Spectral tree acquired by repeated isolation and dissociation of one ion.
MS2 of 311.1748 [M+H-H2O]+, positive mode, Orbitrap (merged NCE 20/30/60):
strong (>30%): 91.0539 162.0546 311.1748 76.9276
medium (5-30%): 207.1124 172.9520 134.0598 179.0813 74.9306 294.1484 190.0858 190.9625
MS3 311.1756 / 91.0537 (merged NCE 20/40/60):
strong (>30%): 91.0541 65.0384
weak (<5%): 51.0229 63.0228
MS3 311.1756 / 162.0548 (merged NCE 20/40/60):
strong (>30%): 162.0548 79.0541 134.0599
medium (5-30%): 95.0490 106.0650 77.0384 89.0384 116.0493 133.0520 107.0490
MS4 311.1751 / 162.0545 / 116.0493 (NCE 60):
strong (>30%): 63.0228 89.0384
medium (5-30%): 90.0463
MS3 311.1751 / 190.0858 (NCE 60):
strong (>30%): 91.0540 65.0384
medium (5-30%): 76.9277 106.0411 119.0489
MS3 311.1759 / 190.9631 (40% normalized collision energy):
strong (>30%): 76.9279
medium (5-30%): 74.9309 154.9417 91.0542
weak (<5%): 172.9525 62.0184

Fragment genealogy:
C19H23N2O2+, minus C12H16N2O2 gives C7H7+
C19H23N2O2+, minus C10H15N gives C9H8NO2+, minus CH2O2 gives C8H6N+
C19H23N2O2+, minus C8H11N gives C11H12NO2+
1. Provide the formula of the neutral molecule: C19H24N2O3
2. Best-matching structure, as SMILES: CC(CCc1ccccc1)NCC(O)c1ccc(O)c(C(N)=O)c1
3. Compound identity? labetalol
